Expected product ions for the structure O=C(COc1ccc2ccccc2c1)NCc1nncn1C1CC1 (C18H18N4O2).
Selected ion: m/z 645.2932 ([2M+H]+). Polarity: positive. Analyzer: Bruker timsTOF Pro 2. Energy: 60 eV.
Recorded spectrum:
over 30%: m/z 151.098, 323.150, 139.098, 122.072
5 to 30%: m/z 157.064, 137.083, 110.071, 180.101
Collision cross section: 236.4
